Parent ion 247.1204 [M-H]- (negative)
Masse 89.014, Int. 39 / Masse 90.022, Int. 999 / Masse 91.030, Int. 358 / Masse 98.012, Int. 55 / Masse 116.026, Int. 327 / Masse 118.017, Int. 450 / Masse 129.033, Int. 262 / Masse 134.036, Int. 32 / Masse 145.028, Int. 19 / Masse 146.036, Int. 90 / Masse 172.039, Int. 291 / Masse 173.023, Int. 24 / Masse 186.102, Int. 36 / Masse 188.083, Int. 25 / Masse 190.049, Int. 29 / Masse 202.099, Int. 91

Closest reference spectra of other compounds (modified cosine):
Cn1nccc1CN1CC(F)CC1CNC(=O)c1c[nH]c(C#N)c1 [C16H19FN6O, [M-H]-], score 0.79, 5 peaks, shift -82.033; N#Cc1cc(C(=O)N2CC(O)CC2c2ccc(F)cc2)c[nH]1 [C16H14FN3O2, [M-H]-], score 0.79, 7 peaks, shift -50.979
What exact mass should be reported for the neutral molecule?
248.1273
Formula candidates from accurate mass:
C12H16N4O2 (+1.4 ppm), C12H24OS2 (+3.3 ppm), C11H20O6 (+6.8 ppm); 8 CHNOPSFCl formulas within 10 ppm
Provide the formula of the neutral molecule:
C12H16N4O2
Write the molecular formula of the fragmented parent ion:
C12H15N4O2-
Q: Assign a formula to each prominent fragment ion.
118.017 C6H2N2O-, 91.030 C5H3N2-, 90.022 C5H2N2-
Give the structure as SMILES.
CC(C)(C)C(NC(=O)c1cc(C#N)c[nH]1)C(N)=O
Name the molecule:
(2S)-2-[(4-cyano-1H-pyrrol-2-yl)formamido]-3,3-dimethylbutanamide
Instrument:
Bruker timsTOF Pro 2
Which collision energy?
40 eV
Collision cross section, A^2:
159.3
